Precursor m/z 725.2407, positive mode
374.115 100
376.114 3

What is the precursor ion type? [2M+Na]+. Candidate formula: C16H21N3O4S. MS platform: Bruker timsTOF Pro 2. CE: 40 eV. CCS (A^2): 257.8.
